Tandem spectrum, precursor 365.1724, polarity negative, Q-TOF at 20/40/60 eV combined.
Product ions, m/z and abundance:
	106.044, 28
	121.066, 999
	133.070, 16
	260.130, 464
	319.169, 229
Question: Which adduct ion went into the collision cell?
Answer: [M+HCOO]-
Question: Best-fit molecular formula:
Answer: C17H24N2O4
Question: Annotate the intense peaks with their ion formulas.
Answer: 319.169 C17H23N2O4-, 260.130 C15H18NO3-, 121.066 C8H9O-
Question: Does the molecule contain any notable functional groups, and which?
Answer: amide, alcohol, benzene ring, piperidine
Question: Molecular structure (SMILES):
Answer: c1(CC)ccc(OCC(=O)N2CCCC(O)(CC(N)=O)C2)cc1
